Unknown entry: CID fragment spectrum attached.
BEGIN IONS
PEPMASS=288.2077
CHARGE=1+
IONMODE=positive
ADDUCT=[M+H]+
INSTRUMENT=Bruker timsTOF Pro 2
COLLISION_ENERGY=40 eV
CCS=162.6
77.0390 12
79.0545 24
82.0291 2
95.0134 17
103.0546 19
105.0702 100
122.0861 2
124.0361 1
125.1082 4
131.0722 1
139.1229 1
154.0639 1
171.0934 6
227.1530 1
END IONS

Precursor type [M+H]+; M(neutral) = 288.2077 - 1.0073 = 287.2004 Da.
10 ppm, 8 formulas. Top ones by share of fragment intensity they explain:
C14H26FN3O2 -1.7 ppm, 20%
C17H25N3O +2.3 ppm, 97%
C7H23F2N9O +3.7 ppm, 57%
C10H22FN9 +7.7 ppm, 80%
Since C17H25N3O explains more fragment intensity than any rival, it was chosen (+2.3 ppm, RDBE 7).
Here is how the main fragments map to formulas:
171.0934 C11H11N2+, loss of C6H15NO
125.1082 C7H13N2+, loss of C10H13NO
105.0702 C8H9+, loss of C9H17N3O
103.0546 C8H7+, loss of C9H19N3O
79.0545 C6H7+, loss of C11H19N3O
77.0390 C6H5+, loss of C11H21N3O; phenyl
Structural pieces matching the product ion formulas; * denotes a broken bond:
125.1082 *c1c[nH]nc1C(C)(C)C
105.0702 *Cc1cccc(C*)c1
103.0546 *Cc1cccc(C*)c1
79.0545 *c1cccc(*)c1
Annotation: COCc1cccc(CNCc2c[nH]nc2C(C)(C)C)c1, C17H25N3O
